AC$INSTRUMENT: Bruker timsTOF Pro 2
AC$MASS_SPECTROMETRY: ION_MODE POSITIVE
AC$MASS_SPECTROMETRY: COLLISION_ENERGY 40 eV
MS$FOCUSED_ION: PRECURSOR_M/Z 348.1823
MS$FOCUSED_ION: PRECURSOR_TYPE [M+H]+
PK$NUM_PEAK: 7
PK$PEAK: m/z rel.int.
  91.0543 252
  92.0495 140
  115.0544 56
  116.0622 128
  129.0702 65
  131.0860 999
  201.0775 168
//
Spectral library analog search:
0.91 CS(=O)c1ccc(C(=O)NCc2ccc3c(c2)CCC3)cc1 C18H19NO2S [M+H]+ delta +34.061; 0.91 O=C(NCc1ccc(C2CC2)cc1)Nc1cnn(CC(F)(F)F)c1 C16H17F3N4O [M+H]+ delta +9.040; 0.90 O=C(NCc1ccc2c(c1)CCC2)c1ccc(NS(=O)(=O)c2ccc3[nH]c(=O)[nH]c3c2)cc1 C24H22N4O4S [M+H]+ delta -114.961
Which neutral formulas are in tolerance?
C20H21N5O (+1.2 ppm), C17H25N5OS (-8.5 ppm), C12H22FN7O4 (+9.5 ppm); 40 CHNOPSFCl formulas within 10 ppm
Formula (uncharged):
C20H21N5O
Any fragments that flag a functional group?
91.0543 = benzyl/tropylium
Can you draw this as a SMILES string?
c1ccnc(Cn2cc(NC(=O)NCc3ccc(C4CC4)cc3)cn2)c1
Compound:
1-[(4-cyclopropylphenyl)methyl]-3-{1-[(pyridin-2-yl)methyl]-1H-pyrazol-4-yl}urea
